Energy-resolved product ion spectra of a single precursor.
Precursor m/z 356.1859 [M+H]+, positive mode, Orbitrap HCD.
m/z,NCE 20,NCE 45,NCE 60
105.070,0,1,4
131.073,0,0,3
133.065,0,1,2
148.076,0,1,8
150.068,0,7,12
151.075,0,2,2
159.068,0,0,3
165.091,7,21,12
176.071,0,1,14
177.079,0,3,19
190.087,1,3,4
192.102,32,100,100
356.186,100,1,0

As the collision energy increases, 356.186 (C21H26NO4+) gives way to 192.102 (C11H14NO2+) as the dominant ion.
1. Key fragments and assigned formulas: 192.102 C11H14NO2+; 177.079 C10H11NO2+; 176.071 C10H10NO2+; 165.091 C10H13O2+; 150.068 C9H10O2+
2. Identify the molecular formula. C21H25NO4
3. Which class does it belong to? Alkaloids and derivatives > Protoberberine alkaloids and derivatives
4. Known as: Rotundine
5. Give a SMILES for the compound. COc1cc2c(cc1OC)C1Cc3ccc(OC)c(OC)c3CN1CC2
